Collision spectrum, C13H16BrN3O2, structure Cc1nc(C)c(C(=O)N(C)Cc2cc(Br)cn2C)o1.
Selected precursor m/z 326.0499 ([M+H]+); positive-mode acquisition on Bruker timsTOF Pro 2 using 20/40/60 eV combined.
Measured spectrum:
326.051   0.396 <C13H17BrN3O2+>
189.103   0.041
171.976   1.000 <C6H7BrN+>
170.968   0.037 <C6H6BrN+>
155.082   0.186 <C7H11N2O2+>
153.066   0.202 <C7H9N2O2+>
147.092   0.037
124.040   0.152 <C6H6NO2+>
98.061   0.062 <C5H8NO+>
96.045   0.044 <C5H6NO+>
93.058   0.103 <C6H7N+>
Ion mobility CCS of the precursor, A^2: 159.5
